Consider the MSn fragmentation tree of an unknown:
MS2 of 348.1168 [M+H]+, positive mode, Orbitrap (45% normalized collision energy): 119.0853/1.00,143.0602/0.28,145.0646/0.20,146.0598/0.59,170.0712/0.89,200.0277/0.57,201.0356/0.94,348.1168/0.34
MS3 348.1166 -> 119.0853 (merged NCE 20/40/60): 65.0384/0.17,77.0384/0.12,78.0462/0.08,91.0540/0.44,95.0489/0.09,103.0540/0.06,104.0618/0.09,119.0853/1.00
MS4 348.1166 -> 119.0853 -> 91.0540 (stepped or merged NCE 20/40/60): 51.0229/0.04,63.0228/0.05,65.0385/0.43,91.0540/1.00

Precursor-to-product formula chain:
C20H18N3OS+ -(C11H7N3OS)-> C9H11+ -(C2H4)-> C7H7+
Q: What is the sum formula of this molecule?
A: C20H17N3OS
Q: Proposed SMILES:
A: Cc1ccc(C(=O)CSc2nnc3ccc4ccccc4n23)cc1C
